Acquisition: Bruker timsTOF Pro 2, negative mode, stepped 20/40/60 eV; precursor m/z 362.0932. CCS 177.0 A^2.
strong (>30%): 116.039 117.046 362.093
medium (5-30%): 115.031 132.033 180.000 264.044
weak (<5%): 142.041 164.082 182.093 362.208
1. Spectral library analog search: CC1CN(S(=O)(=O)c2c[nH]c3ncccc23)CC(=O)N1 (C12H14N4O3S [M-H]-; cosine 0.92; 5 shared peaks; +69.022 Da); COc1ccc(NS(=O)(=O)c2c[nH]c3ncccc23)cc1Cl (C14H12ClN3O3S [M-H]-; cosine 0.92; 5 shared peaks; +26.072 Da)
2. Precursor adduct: [M-H]-
3. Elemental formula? C15H17N5O4S
4. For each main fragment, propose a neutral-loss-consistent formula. 264.044 C11H10N3O3S-; 117.046 C7H5N2-; 116.039 C7H4N2-; 115.031 C7H3N2-
5. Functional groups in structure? alcohol; sulfonamide; pyridine; pyrrolidine
6. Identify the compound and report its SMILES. CCc1noc(C2CC(O)CN2S(=O)(=O)c2c[nH]c3ncccc23)n1
7. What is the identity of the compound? (3S,5R)-5-(3-ethyl-1,2,4-oxadiazol-5-yl)-1-{1H-pyrrolo[2,3-b]pyridine-3-sulfonyl}pyrrolidin-3-ol
